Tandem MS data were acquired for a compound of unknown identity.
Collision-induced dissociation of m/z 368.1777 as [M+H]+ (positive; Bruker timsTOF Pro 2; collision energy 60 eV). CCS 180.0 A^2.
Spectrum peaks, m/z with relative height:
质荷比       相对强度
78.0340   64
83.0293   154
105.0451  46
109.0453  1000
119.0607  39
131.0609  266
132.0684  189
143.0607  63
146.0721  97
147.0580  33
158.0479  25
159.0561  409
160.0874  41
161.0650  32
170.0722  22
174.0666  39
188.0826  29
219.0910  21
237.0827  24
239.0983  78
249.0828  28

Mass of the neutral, [M+H]+ basis: 368.1777 - 1.0073 = 367.1704 Da
Accurate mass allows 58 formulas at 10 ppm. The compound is C21H22FN3O2 (+2.2 ppm, 12 rings plus double bonds).
Product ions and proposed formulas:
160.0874 C9H10N3+, loss of C12H13FO2
143.0607 C9H7N2+, loss of C12H16FNO2
132.0684 C8H8N2+, loss of C13H15FNO2
131.0609 C8H7N2+, loss of C13H16FNO2
119.0607 C7H7N2+, loss of C14H16FNO2
109.0453 C7H6F+, loss of C14H17N3O2; fluorobenzyl
78.0340 C5H4N+, loss of C16H19FN2O2
Parts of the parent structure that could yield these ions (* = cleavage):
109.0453 *Cc1cccc(F)c1
Best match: O=c1cc(CN(Cc2cccc(F)c2)CC2CCCO2)nc2ccccn12 [C21H22FN3O2]
